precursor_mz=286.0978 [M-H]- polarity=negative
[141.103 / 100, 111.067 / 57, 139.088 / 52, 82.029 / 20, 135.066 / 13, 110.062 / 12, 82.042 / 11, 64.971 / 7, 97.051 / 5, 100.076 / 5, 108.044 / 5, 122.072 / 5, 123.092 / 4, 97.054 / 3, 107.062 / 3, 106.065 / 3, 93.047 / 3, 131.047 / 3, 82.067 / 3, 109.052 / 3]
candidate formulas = C10H17N5O3S (-0.5 ppm), C10H14FN5O4 (+7.3 ppm), C16H18NO2P (-8.5 ppm); 31 CHNOPSFCl formulas within 10 ppm
formula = C10H17N5O3S
fragments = 141.103 C7H13N2O-, 139.088 C7H11N2O-, 110.062 C6H8NO-, 108.044 C6H6NO-, 100.076 C5H10NO-, 82.042 C3H4N3-, 82.029 C4H4NO-, 64.971 HO2S-
smiles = CNC(=O)C1CCCCN1S(=O)(=O)c1cnnn1C
instrument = Bruker timsTOF Pro 2
collision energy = 60 eV
ccs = 159.6
